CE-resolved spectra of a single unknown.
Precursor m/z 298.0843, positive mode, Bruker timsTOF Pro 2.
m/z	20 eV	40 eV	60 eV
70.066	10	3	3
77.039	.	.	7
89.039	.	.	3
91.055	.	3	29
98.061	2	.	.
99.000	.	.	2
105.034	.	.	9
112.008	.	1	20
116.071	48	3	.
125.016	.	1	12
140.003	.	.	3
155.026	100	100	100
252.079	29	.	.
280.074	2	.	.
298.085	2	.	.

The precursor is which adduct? [M+H]+
Write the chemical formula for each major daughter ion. 252.079 C13H15ClNO2+; 155.026 C8H8ClO+; 125.016 C7H6Cl+; 116.071 C5H10NO2+; 112.008 C6H5Cl+; 91.055 C7H7+
What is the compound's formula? C14H16ClNO4
Elucidated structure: COc1ccc(CC(=O)NC2(C(=O)O)CCC2)c(Cl)c1
